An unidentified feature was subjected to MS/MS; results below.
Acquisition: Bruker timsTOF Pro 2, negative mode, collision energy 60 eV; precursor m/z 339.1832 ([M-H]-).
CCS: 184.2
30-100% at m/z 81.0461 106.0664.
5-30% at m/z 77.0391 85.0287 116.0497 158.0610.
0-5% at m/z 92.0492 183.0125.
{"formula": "C19H24N4O2", "smiles": "Cc1nccn1CCCNC(=O)c1ccccc1N(C)C(=O)C1CC1"}
